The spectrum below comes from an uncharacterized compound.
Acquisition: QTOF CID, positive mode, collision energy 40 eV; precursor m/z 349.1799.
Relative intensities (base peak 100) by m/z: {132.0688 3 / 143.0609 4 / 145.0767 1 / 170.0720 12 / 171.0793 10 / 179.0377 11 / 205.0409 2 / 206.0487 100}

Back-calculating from [M+H]+, 349.1799 - 1.0073 yields a neutral mass of 348.1726 Da.
51 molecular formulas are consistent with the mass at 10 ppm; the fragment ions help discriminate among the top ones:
C18H25ClN4O +2.7 ppm, 100%
C17H25N4O2P +3.2 ppm, 100%
C16H21FN6O2 +4.7 ppm, 100%
C19H20N6O +7.9 ppm, 100%
Coverage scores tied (C18H25ClN4O, C19H20N6O); formula set to C18H25ClN4O (+2.7 ppm, RDBE 8).
Fragment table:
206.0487 C10H9ClN3+, loss of C8H17NO
170.0720 C10H8N3+, loss of C8H18ClNO
143.0609 C9H7N2+, loss of C9H19ClN2O
132.0688 C8H8N2+, loss of C10H18ClN2O
Substructure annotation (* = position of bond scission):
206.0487 *Cc1ccc(C)nc1-n1cc(Cl)cn1
170.0720 *Cc1ccc(C)nc1-n1cc(*)cn1
Solution: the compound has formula C18H25ClN4O and SMILES Cc1ccc(CNC2CC(C)(C)OC2(C)C)c(-n2cc(Cl)cn2)n1.
